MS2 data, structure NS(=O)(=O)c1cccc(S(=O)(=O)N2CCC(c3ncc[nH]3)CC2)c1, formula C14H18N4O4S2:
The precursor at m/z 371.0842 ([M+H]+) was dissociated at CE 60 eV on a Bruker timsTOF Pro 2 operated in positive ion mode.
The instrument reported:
**abundant, > 30 %** 95.061
**less abundant, 5–30 %** 82.053 / 82.065 / 108.068 / 109.076
**low abundance, ≤ 5 %** 69.045 / 81.045 / 106.053 / 107.061 / 121.077 / 123.079
